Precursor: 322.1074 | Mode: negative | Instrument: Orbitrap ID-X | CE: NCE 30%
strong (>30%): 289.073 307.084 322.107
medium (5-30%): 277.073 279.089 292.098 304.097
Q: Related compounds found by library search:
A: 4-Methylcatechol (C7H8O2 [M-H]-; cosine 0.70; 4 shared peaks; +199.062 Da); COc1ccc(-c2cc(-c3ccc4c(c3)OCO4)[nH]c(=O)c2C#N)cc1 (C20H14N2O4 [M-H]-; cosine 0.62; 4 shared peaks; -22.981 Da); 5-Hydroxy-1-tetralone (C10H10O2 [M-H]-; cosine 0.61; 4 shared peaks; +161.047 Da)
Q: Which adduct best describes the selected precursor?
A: [M]-
Q: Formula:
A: C19H16NO4+
Q: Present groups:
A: phenol, methoxy, benzene ring, pyridine
Q: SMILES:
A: COc1cc2c(cc1O)CC[n+]1cc3c4c(ccc3cc1-2)OCO4
Q: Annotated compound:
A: Groenlandicine
